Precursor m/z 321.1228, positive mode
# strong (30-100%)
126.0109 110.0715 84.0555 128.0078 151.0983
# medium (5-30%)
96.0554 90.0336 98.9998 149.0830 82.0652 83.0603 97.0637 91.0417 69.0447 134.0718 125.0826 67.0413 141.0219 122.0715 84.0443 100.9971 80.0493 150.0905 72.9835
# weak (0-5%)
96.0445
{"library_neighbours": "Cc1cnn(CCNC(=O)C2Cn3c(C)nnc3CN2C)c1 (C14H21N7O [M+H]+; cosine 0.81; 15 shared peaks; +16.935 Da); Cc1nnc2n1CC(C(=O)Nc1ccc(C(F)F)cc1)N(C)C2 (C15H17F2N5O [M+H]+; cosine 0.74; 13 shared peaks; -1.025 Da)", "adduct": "[M+H]+", "neutral_mass": "320.1152", "formula": "C14H17ClN6O", "precursor_ion": "C14H18ClN6O+", "groups": "amide; tertiary amine; pyridine; aryl chloride", "smiles": "Cc1nnc2n1CC(C(=O)NCc1ccc(Cl)cn1)N(C)C2", "instrument": "Bruker timsTOF Pro 2", "collision_energy": "60 eV", "ccs": "174.7"}
